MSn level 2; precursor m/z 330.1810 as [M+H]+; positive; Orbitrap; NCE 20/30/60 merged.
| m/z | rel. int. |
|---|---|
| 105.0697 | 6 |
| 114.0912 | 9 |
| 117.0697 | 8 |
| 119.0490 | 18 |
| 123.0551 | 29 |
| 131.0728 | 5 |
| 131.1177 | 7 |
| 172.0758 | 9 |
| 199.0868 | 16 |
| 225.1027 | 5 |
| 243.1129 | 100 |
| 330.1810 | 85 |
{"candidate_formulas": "C16H25F2N3S (0.0 ppm), C18H23N3O3 (-0.7 ppm), C13H24ClN7O (+1.9 ppm), C13H23F4N3O2 (+3.3 ppm), C11H20FN9O2 (+4.0 ppm); 17 CHNOPSFCl formulas within 5 ppm", "formula": "C18H23N3O3", "smiles": "Cc1ccc(-c2cc(CC(=O)NCCN3CCOCC3)no2)cc1"}
